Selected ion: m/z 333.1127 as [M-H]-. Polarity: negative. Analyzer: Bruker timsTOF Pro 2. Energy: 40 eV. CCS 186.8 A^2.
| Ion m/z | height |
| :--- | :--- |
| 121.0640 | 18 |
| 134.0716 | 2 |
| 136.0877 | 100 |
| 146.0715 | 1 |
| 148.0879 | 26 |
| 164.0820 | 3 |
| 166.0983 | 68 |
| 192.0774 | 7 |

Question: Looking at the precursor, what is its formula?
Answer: C16H18ClN4O2-
Question: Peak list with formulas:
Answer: 192.0774 C9H10N3O2-, 166.0983 C8H12N3O-, 148.0879 C8H10N3-, 136.0877 C7H10N3-
Question: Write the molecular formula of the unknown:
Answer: C16H19ClN4O2
Question: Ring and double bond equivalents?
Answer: 9
Question: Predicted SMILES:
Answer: Cc1ccc(NC(=O)Cc2nnc(C3CCOCC3)[nH]2)cc1Cl
